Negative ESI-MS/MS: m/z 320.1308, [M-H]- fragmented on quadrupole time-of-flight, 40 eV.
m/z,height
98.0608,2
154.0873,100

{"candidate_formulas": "C9H22ClF2N5O3 (+0.5 ppm), C17H20FNO4 (+1.4 ppm), C11H21FN5O3P (+4.6 ppm), C7H22Cl2FN9 (+6.7 ppm), C15H20ClN5O (+7.6 ppm); 37 CHNOPSFCl formulas within 10 ppm", "formula": "C17H20FNO4", "precursor_ion": "C17H19FNO4-", "smiles": "O=C(O)C(CNC(=O)C12CCCC1OCC2)c1ccc(F)cc1"}
